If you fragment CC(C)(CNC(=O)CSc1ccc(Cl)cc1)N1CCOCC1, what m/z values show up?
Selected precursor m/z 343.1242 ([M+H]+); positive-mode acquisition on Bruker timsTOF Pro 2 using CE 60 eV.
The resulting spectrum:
w, below 5%: 121.011 [C7H5S+], 98.061 [C5H8NO+], 142.122 [C8H16NO+], 71.073 [C4H9N+], 128.107 [C7H14NO+]
m, 5-30%: 70.065 [C4H8N+], 122.019 [C7H6S+]
s, above 30% of base peak: 72.081 [C4H10N+], 156.988 [C7H6ClS+], 88.076 [C4H10NO+]
CCS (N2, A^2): 175.2
